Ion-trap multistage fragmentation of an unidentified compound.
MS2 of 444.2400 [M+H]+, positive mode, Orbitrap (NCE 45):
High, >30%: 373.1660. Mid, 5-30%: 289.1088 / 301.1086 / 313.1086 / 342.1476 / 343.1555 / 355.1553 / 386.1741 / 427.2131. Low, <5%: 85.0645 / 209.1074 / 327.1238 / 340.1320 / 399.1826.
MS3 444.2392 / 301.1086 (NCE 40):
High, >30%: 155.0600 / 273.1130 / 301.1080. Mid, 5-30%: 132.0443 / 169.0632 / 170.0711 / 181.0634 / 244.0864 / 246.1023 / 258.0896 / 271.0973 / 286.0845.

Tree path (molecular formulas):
C26H30N5O2+, minus C8H17NO gives C18H13N4O+
What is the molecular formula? C26H29N5O2. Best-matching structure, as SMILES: CC1(COc2ccc3c(c2)ncn3-c2ccc3cccc(N4CCC(N)CC4)c3n2)COC1. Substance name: Crenolanib.
